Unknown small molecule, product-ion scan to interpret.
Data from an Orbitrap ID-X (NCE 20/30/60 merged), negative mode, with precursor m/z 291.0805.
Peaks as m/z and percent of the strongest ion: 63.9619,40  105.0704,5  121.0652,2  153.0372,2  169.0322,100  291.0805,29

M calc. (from [M-H]-): 291.0805 + 1.0073 = 292.0878 Da
Of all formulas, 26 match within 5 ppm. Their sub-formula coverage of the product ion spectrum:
C14H16N2O3S -1.3 ppm, 100%
C9H17ClN6OS +1.6 ppm, 73%
C8H17N6O2PS +2.2 ppm, 100%
C6H18ClFN6O2S -2.3 ppm, 100%
Parsimony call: C14H16N2O3S (-1.3 ppm, RDBE 8) beats C8H17N6O2PS, which covers the fragments equally but needs more heteroatom kinds.
Interpretation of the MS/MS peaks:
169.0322 C8H9O2S-, loss of C6H6N2O
105.0704 C8H9-, loss of C6H6N2O3S
63.9619 O2S-, loss of C14H15N2O
Cleaved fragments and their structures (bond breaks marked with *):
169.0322 *S(=O)(=O)c1ccc(C)c(C)c1
105.0704 *c1ccc(C)c(C)c1
Structure: Cc1ccc(S(=O)(=O)Nc2nocc2C2CC2)cc1C (C14H16N2O3S).
